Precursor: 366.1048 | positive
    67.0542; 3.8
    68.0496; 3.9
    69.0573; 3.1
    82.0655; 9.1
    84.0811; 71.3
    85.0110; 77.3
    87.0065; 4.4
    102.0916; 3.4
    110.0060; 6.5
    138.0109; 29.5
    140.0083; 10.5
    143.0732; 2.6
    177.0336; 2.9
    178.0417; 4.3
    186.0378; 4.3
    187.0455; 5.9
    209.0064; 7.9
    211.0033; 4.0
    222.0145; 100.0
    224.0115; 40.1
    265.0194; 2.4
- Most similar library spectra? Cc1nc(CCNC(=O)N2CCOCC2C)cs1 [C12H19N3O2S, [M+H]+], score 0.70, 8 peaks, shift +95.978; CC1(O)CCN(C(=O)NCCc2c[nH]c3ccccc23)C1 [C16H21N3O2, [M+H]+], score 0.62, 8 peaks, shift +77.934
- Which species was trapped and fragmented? [M+H]+
- What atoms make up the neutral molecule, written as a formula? C17H20ClN3O2S
- Identify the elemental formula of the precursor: C17H21ClN3O2S+
- Note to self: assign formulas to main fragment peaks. 222.0145 C11H9ClNS+, 84.0811 C5H10N+, 82.0655 C5H8N+
- What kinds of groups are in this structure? alcohol, urea, benzene ring, pyrrolidine, thiazole, aryl chloride
- Top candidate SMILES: CC1(O)CCN(C(=O)NCCc2csc(-c3ccc(Cl)cc3)n2)C1
- MS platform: Bruker timsTOF Pro 2
- Energy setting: 60 eV
- Collision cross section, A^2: 187.4
